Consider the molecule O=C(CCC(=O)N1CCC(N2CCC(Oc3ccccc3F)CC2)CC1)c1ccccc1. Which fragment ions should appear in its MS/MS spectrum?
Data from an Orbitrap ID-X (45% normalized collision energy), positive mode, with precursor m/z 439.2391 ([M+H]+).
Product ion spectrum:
[161.0599,100] = C10H9O2+ | [84.0807,19] = C5H10N+ | [133.0649,11] = C9H9O+ | [196.1136,10] = C11H15FNO+ | [124.1121,7] = C8H14N+ | [105.0336,6] = C7H5O+ | [279.1877,6] = C16H24FN2O+ | [56.0495,3] = C3H6N+ | [115.0543,3] = C9H7+ | [439.2401,2] = C26H32FN2O3+ | [208.1138,2] = C12H15FNO+
